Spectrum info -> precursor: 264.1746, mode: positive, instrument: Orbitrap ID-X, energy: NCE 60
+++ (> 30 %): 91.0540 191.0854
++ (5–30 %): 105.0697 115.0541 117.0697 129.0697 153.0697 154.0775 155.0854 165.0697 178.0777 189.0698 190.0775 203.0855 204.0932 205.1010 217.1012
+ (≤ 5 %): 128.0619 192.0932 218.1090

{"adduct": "[M+H]+", "neutral_mass": "263.1674", "precursor_ion": "C19H22N+", "fragments": "203.0855 C16H11+; 191.0854 C15H11+; 190.0775 C15H10+; 178.0777 C14H10+; 155.0854 C12H11+; 117.0697 C9H9+; 115.0541 C9H7+; 91.0540 C7H7+", "diagnostic_ions": "91.0540 = benzyl/tropylium", "formula": "C19H21N", "rdbe": "10", "class": "Benzenoids / Dibenzocycloheptenes", "groups": "secondary amine; benzene ring", "smiles": "CNCCCC1c2ccccc2C=Cc2ccccc21", "name": "protriptyline"}
